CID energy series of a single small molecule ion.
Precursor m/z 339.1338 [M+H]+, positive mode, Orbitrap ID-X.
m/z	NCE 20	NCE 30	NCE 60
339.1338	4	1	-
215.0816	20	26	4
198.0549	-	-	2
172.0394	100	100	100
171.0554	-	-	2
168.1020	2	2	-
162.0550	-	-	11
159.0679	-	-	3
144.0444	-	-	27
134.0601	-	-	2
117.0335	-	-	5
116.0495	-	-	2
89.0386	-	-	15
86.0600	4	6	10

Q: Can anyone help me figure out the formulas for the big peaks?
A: 215.0816 C12H11N2O2+; 172.0394 C10H6NO2+; 162.0550 C9H8NO2+; 144.0444 C9H6NO+; 89.0386 C7H5+
Q: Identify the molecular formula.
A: C19H18N2O4
Q: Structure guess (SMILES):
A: Cc1ccc(C2COCCN2C(=O)c2c[nH]c(=O)c3ccccc23)o1
